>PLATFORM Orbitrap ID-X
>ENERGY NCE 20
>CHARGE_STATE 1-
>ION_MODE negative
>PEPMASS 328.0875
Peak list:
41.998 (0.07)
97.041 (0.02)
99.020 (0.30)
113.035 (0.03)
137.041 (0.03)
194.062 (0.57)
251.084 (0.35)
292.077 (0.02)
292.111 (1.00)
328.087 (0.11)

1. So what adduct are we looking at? [M+Cl]-
2. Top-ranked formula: C14H16FN3O3
3. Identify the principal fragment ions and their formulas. 292.111 C14H15FN3O3-, 194.062 C10H9FNO2-, 41.998 CNO-
4. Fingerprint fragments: 41.998 = cyanate
5. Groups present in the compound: alcohol; urea; benzene ring; aryl fluoride
6. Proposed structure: Cc1nocc1NC(=O)NCC(C)(O)c1ccc(F)cc1
